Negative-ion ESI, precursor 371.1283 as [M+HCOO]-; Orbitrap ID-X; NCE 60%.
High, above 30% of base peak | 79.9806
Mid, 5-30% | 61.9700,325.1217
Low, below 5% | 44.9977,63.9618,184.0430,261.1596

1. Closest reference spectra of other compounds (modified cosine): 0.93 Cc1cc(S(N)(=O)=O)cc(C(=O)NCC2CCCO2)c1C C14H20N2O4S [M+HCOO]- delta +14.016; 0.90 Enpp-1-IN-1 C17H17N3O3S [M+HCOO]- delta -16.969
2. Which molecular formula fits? C15H22N2O4S
3. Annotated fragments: 325.1217 C15H21N2O4S-, 184.0430 C8H10NO2S-, 79.9806 H2NO2S-, 63.9618 O2S-, 61.9700 NOS-
4. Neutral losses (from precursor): CH2O2 (formic acid from the adduct) to 325.1217
5. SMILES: Cc1cc(C(=O)NC2CCCOCC2)cc(S(N)(=O)=O)c1C
